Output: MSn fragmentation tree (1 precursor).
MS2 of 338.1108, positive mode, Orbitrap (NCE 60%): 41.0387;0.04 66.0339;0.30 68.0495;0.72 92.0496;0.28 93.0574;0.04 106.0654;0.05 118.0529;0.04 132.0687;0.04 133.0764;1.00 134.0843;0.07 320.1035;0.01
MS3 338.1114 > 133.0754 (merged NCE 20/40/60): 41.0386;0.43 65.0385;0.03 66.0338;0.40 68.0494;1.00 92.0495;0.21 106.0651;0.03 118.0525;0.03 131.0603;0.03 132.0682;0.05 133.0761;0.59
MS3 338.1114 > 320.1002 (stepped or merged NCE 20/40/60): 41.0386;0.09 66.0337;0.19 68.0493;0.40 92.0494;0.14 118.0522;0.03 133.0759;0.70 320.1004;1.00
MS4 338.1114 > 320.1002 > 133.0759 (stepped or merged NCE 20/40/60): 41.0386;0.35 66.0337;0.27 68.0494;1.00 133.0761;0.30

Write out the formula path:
C16H15F3N3O2+ -(C8H6F3NO2)-> C8H9N2+
C16H15F3N3O2+ -(H2O)-> C16H13F3N3O+ -(C8H4F3NO)-> C8H9N2+
Which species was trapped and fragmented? [M+H]+
Which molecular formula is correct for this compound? C16H14F3N3O2
Structure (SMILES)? c1(C(=O)Nc2ccccc2OC(F)(F)F)cc(C)nc(C2CC2)n1
What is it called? 2-Cyclopropyl-6-methyl-N-[2-(trifluoromethoxy)phenyl]pyrimidine-4-carboxamide
